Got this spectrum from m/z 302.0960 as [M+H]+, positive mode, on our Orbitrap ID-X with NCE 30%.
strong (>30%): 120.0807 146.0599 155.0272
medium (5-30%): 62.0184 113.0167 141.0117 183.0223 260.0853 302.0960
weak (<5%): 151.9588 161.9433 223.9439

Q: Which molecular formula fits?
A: C15H15N3O2S
Q: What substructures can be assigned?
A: amide; benzene ring; thiazole
Q: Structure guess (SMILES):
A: CC(=O)Nc1nc(CC(=O)N2CCc3ccccc32)cs1
